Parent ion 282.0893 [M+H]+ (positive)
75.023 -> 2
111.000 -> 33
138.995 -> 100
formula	C14H16ClNO3
fragments	138.995 C7H4ClO+, 111.000 C6H4Cl+
smiles	CC(CN(C(=O)c1ccccc1Cl)C1CC1)C(=O)O
instrument	Bruker timsTOF Pro 2
collision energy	40 eV
ccs	155.7
